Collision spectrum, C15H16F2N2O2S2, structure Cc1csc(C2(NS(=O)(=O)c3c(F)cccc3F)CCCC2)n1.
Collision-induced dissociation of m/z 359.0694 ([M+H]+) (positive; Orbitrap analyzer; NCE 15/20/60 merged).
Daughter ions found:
ABUNDANT [>30%]:
166.069 [C9H12NS+]
LESS ABUNDANT [5-30%]:
67.054 [C5H7+]; 100.022 [C4H6NS+]; 112.022 [C5H6NS+]; 138.037 [C7H8NS+]
LOW ABUNDANCE [<5%]:
73.011; 137.030 [C7H7NS+]; 151.045 [C8H9NS+]; 164.053 [C9H10NS+]; 359.070 [C15H17F2N2O2S2+]
